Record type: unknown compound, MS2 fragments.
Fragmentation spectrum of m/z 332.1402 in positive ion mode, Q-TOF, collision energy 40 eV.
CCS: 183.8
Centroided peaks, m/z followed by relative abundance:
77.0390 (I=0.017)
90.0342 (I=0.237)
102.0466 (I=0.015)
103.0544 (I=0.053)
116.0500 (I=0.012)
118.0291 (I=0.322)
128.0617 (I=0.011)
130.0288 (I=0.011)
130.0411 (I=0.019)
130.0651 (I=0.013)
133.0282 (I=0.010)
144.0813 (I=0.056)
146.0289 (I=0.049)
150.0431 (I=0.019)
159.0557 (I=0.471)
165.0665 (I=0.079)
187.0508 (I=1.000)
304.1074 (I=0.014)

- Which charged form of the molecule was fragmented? [M+H]+
- Give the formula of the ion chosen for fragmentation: C20H18N3O2+
- Assign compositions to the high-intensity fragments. 187.0508 C10H7N2O2+, 159.0557 C9H7N2O+, 118.0291 C7H4NO+
- Composition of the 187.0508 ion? C10H7N2O2+
- Name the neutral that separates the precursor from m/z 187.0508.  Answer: C10H11N
- State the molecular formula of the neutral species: C20H17N3O2
- Best-matching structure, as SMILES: Cc1nnc(-c2cccc(C(=O)N3CC4(CC4)c4ccccc43)c2)o1
